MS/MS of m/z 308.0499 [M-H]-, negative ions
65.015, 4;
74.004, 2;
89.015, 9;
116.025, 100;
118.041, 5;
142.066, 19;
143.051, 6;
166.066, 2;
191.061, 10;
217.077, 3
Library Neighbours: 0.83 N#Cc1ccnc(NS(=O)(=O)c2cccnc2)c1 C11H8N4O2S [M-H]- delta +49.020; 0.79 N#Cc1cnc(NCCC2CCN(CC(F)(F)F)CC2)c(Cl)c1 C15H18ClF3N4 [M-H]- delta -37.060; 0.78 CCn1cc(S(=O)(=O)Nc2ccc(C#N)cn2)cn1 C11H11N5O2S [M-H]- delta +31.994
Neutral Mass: 309.0572
Formula: C16H11N3O2S
Name: N-(3-cyanopyridin-2-yl)naphthalene-1-sulfonamide
Smiles: N#Cc1cccnc1NS(=O)(=O)c1cccc2ccccc12
Instrument: Bruker timsTOF Pro 2
Collision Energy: 60 eV
Ccs: 166.4
